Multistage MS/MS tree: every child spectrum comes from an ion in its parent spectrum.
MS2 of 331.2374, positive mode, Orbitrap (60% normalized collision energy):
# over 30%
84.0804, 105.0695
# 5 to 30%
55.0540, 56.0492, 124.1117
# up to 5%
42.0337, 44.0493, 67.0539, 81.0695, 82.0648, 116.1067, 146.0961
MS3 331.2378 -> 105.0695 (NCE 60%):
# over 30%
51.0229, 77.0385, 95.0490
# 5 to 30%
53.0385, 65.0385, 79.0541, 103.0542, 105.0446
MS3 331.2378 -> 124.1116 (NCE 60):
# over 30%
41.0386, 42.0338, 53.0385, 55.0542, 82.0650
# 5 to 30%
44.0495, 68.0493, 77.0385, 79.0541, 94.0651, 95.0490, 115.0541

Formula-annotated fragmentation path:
C20H31N2O2+ -(C12H22N2O2)-> C8H9+
C20H31N2O2+ -(C12H17NO2)-> C8H14N+
{"adduct": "[M+H]+", "formula": "C20H30N2O2", "smiles": "COC1CCN(C2CCN(C(=O)Cc3cccc(C)c3)CC2)CC1", "name": "1-{4-methoxy-[1,4'-bipiperidine]-1'-yl}-2-(3-methylphenyl)ethan-1-one"}
